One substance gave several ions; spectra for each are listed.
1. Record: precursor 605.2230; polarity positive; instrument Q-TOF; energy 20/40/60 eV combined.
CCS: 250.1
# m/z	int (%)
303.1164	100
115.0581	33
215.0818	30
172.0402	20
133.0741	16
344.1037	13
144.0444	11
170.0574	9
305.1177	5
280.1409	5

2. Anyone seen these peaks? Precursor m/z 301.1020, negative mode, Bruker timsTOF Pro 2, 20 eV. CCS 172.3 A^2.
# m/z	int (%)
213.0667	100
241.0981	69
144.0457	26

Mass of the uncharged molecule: 302.1079 from 605.2230 as [2M+H]+, 302.1093 from 301.1020 as [M-H]-.
Which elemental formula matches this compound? C16H18N2O2S. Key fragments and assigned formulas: from the [M-H]- precursor, 241.0981 C14H13N2O2-, 213.0667 C12H9N2O2-, 144.0457 C9H6NO-. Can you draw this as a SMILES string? S1CCN(C(=O)c2cc3ccccc3c(=O)[nH]2)C1CCC.
